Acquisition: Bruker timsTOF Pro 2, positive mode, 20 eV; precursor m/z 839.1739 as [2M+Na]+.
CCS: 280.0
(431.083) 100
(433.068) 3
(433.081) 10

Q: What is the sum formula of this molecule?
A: C17H20N4O4S2
Q: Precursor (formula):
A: C34H40N8NaO8S4+
